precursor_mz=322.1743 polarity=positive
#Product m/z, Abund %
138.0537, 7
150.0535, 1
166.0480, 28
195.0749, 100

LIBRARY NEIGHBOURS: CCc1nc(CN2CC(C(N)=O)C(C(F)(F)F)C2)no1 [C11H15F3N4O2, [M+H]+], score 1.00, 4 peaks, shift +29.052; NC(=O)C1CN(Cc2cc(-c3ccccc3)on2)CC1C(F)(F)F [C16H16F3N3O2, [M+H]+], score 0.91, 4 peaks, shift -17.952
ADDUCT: [M+H]+
NEUTRAL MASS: 321.1664
CANDIDATE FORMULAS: C14H22F3N3O2 (+1.9 ppm), C10H24N7O3P (-2.5 ppm), C13H24FN3O5 (-9.3 ppm), C12H21F6N3 (+9.5 ppm); 27 CHNOPSFCl formulas within 10 ppm
FORMULA: C14H22F3N3O2
PRECURSOR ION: C14H23F3N3O2+
FRAGMENTS: 195.0749 C7H10F3N2O+, 166.0480 C6H7F3NO+, 138.0537 C5H7F3N+
SMILES: NC(=O)C1CN(CCC(=O)NC2CCCC2)CC1C(F)(F)F
INSTRUMENT: Bruker timsTOF Pro 2
COLLISION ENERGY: 40 eV
CCS: 174.9
